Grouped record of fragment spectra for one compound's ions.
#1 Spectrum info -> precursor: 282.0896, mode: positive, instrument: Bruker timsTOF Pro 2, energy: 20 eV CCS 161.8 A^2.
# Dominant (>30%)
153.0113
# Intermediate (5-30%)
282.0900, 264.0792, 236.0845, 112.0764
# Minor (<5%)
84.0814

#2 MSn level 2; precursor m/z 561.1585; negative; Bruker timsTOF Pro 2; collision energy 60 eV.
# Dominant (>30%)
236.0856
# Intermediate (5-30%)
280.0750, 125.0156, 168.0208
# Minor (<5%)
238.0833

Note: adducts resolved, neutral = 281.0823 from 282.0896 as [M+H]+, 281.0829 from 561.1585 as [2M-H]-.
Which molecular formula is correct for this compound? C14H16ClNO3
Annotate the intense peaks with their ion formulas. from the [2M-H]- precursor, 280.0750 C14H15ClNO3-, 236.0856 C13H15ClNO-, 168.0208 C8H7ClNO-, 125.0156 C7H6Cl-
Inferred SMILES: Cc1ccc(C(=O)N2CCCC(C(=O)O)C2)cc1Cl
Name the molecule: 1-(3-chloro-4-methylbenzoyl)piperidine-3-carboxylic acid
